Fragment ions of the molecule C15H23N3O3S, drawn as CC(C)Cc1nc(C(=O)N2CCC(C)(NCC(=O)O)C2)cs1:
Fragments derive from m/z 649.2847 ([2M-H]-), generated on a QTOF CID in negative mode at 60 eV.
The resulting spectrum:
(140.0537,5)
(197.0757,10)
(249.1066,3)
(324.1384,100)
Ion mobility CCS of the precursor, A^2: 244.3
